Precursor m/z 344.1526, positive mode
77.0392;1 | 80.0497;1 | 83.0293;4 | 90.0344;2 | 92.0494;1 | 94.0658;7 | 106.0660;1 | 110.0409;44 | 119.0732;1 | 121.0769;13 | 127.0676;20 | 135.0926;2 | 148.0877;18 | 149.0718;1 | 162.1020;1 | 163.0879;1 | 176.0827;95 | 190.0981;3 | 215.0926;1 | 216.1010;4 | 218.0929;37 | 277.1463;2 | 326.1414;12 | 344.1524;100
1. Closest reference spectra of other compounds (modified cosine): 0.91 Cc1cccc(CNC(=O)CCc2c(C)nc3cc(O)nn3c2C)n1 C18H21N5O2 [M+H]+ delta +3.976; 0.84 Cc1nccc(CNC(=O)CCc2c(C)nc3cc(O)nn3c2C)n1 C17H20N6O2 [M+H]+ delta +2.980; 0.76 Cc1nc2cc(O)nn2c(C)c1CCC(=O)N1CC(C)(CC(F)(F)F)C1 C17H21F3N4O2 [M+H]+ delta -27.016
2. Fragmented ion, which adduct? [M+H]+
3. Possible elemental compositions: C18H22N3O2P (+1.0 ppm), C17H18FN5O2 (+2.5 ppm), C12H19ClFN9 (+5.0 ppm), C12H24F2N3O4P (-5.6 ppm), C10H23FN5O5P (+9.4 ppm); 51 CHNOPSFCl formulas within 10 ppm
4. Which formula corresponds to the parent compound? C17H18FN5O2
5. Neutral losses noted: H2O (water) to 326.1414
6. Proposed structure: c12cc(O)nn1c(C)c(CCC(=O)NCc1ccc(F)cn1)c(C)n2
7. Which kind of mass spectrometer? Bruker timsTOF Pro 2
8. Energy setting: 20/40/60 eV combined
9. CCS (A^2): 177.8
